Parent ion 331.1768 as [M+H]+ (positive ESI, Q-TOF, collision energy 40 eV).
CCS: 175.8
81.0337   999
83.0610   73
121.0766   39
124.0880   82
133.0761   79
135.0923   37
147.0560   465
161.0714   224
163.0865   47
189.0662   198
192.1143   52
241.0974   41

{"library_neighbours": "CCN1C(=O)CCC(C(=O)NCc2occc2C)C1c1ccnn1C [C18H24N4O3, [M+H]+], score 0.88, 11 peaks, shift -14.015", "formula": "C17H22N4O3", "smiles": "C1CC(C(=O)N(C)Cc2ccco2)C(c2ccnn2C)N(C)C1=O", "name": "(2S,3S)-N-[(furan-2-yl)methyl]-N,1-dimethyl-2-(1-methyl-1H-pyrazol-5-yl)-6-oxopiperidine-3-carboxamide"}
